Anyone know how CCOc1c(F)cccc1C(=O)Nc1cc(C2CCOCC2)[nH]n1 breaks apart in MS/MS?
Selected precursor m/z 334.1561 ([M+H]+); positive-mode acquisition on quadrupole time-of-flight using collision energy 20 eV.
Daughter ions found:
BIG PEAKS: m/z 167.051 [C9H8FO2+]
MID-SIZE PEAKS: m/z 139.056 [C8H8FO+],334.157 [C17H21FN3O3+],139.019 [C7H4FO2+]
Ion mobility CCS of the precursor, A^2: 173.7
